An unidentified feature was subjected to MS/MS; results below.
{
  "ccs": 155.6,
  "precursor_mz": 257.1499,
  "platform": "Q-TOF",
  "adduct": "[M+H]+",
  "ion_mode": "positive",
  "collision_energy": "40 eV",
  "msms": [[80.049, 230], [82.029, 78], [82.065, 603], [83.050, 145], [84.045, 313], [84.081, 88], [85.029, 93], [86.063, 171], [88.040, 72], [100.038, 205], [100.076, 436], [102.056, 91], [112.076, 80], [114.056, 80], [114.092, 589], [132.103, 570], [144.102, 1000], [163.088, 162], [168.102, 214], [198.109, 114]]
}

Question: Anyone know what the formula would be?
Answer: C12H20N2O4
Question: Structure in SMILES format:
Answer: COC1CC(CO)N(C(=O)C2CN(C(C)=O)C2)C1
